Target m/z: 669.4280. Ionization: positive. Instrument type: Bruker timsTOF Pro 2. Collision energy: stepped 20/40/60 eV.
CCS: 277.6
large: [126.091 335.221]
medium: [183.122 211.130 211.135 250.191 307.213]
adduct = [2M+H]+
formula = C16H26N6O2
precursor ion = C32H53N12O4+
rdbe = 7
smiles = O=C(CC1CCCCC1)NC1CCC(C(=O)Nc2nnn[nH]2)CC1
